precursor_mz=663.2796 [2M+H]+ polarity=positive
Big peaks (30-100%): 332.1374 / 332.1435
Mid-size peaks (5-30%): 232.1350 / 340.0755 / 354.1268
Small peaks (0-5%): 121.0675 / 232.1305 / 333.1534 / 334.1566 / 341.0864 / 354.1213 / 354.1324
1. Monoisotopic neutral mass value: 331.1354
2. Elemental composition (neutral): C17H21N3O2S
3. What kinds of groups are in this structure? amide; methoxy; benzene ring
4. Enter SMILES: COc1ccccc1C1(CNC(=O)c2snnc2C)CCCC1
5. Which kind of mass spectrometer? Bruker timsTOF Pro 2
6. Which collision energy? 20 eV
